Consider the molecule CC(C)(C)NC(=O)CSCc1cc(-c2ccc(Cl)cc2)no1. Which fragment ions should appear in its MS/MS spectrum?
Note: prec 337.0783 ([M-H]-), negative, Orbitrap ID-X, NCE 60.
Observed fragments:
Ion m/z:
57.9751, 58.9955, 73.0112, 101.0061
rel. int.:
100, 13, 22, 58
ann:
CNS-, C2H3S-, C3H5S-, -
